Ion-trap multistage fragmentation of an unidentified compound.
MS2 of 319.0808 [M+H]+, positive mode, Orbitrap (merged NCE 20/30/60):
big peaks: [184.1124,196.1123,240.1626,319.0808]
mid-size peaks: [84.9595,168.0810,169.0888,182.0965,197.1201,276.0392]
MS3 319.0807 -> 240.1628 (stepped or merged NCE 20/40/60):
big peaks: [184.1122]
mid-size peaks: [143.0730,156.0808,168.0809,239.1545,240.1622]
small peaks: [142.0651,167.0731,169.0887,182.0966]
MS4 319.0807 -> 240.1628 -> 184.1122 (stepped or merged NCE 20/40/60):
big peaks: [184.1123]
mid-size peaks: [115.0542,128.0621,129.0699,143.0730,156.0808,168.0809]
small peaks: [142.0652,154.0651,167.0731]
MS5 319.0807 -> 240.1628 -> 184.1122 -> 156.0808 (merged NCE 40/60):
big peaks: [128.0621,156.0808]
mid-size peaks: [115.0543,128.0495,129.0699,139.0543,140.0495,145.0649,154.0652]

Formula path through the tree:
C16H20BrN2+ -(Br)-> C16H20N2+ -(C3H6N)-> C13H14N+ -(C2H4)-> C11H10N+
formula: C16H19BrN2
smiles: CCN1CCn2c3c(c4cc(Br)ccc42)CCCC31
name: Antidepressant agent 1
